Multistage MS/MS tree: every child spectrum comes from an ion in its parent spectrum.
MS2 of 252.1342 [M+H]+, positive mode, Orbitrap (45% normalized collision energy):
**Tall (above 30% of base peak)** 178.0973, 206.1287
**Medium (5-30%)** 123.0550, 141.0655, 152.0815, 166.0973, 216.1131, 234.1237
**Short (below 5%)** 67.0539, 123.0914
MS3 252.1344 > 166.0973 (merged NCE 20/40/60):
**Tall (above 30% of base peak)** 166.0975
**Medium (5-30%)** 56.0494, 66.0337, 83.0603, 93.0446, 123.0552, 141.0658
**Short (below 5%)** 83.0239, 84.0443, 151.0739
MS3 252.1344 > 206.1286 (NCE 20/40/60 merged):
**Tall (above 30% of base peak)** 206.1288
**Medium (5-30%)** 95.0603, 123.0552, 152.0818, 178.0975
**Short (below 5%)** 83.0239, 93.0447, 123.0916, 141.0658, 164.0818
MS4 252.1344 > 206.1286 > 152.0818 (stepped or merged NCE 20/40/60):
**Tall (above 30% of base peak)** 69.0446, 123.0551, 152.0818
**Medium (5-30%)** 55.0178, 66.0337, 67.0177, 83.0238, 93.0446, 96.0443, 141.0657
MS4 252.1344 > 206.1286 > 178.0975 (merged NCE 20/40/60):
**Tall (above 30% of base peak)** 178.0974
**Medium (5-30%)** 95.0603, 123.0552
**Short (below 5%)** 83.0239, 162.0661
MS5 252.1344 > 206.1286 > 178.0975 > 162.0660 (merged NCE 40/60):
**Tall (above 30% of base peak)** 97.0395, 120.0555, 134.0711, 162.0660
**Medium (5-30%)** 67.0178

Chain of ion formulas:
C12H18N3O3+ -(C4H6O2)-> C8H12N3O+
C12H18N3O3+ -(CH2O2)-> C11H16N3O+ -(C4H6)-> C7H10N3O+
C12H18N3O3+ -(CH2O2)-> C11H16N3O+ -(C2H4)-> C9H12N3O+ -(CH4)-> C8H8N3O+
1. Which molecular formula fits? C12H17N3O3
2. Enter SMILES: C(=O)(O)C1CCCN(c2nc(C)cc(OC)n2)C1
